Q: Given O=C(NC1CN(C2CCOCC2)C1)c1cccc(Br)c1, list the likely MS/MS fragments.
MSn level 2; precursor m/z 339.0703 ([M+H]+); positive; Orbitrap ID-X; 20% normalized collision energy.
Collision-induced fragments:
strong (>30%): 339.0698
medium (5-30%): 114.0912 158.1175 240.0020 255.0127 267.0128
